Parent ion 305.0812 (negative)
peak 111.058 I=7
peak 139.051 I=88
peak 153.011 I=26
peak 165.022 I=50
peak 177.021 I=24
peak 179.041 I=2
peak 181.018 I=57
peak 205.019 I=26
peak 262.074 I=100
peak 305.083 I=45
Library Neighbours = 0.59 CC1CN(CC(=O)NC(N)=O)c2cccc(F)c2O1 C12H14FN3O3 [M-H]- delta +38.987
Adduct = [M-H]-
Neutral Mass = 306.0884
Candidate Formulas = C14H15ClN4O2 (+0.4 ppm), C6H17Cl2FN8O (-0.5 ppm), C14H17F3O2S (-5.4 ppm), C12H14ClF3N4 (+8.4 ppm); 66 CHNOPSFCl formulas within 10 ppm
Formula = C14H15ClN4O2
Fragments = 205.019 C10H6ClN2O-
Rdbe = 9
Smiles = Cc1cc(Cl)ccc1-n1cnc(=O)n1CC(=O)NC1CC1
Name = 2-[2-(4-chloro-2-methylphenyl)-5-oxo-2,5-dihydro-1H-1,2,4-triazol-1-yl]-N-cyclopropylacetamide
Instrument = Bruker timsTOF Pro 2
Collision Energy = 20 eV
Ccs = 173.3
